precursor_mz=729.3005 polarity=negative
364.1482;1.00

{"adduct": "[2M-H]-", "neutral_mass": "365.1540", "formula": "C21H20FN3O2", "instrument": "Bruker timsTOF Pro 2", "collision_energy": "20 eV", "ccs": "253.1"}
